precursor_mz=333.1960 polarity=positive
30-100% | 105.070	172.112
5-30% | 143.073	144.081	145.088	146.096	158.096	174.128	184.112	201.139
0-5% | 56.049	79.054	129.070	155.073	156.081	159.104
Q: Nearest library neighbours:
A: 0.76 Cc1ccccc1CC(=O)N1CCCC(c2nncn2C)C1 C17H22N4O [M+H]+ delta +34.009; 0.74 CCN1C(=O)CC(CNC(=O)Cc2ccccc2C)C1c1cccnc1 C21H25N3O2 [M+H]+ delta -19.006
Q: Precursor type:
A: [M+H]+
Q: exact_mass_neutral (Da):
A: 332.1889
Q: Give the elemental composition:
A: C22H24N2O
Q: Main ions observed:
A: 174.128 C12H16N+; 172.112 C12H14N+; 105.070 C8H9+
Q: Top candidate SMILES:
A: CCn1cc2c3c(cccc31)CN(C(=O)Cc1ccccc1C)CC2
Q: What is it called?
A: 1-(1-ETHYL-1,3,4,6-TETRAHYDRO-5H-AZEPINO[5,4,3-CD]INDOL-5-YL)-2-(2-METHYLPHENYL)-1-ETHANONE
Q: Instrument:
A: Orbitrap ID-X
Q: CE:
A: NCE 60%
